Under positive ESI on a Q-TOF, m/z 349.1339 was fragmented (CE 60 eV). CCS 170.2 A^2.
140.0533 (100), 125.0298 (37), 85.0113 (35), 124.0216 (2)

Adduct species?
[M+H]+
Monoisotopic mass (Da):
348.1256
Molecular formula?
C16H20N4O3S
Formula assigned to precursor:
C16H21N4O3S+
What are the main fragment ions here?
140.0533 C7H10NS+; 125.0298 C6H7NS+
Molecular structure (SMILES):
N(CCc1ccc([N+](=O)[O-])cc1)C(=O)NC(C)c1csc(CC)n1
